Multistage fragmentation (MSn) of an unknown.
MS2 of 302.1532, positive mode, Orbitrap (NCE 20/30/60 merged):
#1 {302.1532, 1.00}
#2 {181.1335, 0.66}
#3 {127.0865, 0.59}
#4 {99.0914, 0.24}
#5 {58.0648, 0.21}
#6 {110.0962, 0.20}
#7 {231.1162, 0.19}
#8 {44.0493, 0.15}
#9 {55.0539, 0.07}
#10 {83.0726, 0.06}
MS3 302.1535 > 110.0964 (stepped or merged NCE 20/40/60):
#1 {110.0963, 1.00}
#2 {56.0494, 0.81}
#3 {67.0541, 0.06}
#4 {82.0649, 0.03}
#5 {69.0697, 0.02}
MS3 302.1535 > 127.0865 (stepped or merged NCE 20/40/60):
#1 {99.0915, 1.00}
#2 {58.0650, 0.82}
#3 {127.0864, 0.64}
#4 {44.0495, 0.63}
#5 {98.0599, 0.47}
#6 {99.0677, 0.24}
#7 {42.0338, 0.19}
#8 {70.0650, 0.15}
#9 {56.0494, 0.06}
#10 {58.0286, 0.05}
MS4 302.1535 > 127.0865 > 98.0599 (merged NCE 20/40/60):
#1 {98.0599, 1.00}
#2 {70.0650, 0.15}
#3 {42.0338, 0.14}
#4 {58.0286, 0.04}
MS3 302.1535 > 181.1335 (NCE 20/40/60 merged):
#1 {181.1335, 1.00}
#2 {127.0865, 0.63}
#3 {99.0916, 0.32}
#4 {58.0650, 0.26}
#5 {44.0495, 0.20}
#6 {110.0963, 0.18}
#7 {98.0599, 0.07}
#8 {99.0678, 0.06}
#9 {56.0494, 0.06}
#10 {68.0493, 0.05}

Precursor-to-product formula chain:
C13H24N3O3S+ -(C6H12N2O3S)-> C7H12N+
C13H24N3O3S+ -(C7H13NO2S)-> C6H11N2O+ -(CH3N)-> C5H8NO+
C13H24N3O3S+ -(C3H7NO2S)-> C10H17N2O+
adduct: [M+H]+
formula: C13H23N3O3S
smiles: CN1CCC(N2CCC(NS(=O)(=O)C3CC3)CC2)C1=O
